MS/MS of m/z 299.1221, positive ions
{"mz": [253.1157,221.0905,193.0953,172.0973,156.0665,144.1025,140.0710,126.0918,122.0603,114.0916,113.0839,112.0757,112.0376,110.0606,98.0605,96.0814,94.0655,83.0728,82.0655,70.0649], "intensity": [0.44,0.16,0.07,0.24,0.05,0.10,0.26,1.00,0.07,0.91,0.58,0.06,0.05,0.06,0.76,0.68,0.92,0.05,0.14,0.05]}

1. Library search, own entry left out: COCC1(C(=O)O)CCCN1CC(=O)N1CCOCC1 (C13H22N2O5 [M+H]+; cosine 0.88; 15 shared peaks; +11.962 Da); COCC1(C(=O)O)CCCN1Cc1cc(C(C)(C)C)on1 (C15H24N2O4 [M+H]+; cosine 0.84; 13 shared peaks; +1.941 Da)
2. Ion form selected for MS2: [M+H]+
3. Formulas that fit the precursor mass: C11H17F3N2O4 (+2.6 ppm), C15H23O2PS (-2.7 ppm), C7H19FN8S2 (-3.3 ppm), C19H16F2O (-7.0 ppm); 36 CHNOPSFCl formulas within 10 ppm
4. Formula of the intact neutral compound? C11H17F3N2O4
5. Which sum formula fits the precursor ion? C11H18F3N2O4+
6. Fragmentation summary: 253.1157 C10H16F3N2O2+, 140.0710 C7H10NO2+, 126.0918 C7H12NO+, 114.0916 C6H12NO+, 113.0839 C6H11NO+, 98.0605 C5H8NO+, 96.0814 C6H10N+, 94.0655 C6H8N+
7. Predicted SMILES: COCC1(C(=O)O)CCCN1CC(=O)NCC(F)(F)F
8. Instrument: Bruker timsTOF Pro 2
9. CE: 40 eV
10. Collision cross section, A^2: 160.5
